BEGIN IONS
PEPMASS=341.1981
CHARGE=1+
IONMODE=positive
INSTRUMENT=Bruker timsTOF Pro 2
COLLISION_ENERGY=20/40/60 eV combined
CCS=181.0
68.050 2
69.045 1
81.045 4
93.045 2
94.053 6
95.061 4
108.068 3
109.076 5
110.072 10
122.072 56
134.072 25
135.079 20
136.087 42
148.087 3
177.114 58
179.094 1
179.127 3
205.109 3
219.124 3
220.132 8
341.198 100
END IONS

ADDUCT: [M+H]+
NEUTRAL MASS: 340.1899
FORMULA: C19H24N4O2
RDBE: 10
GROUPS: amide, benzene ring, piperazine, pyrimidine
SMILES: c1(OCC(=O)N2CCN(c3ccnc(C)n3)CC2)c(C)cccc1C
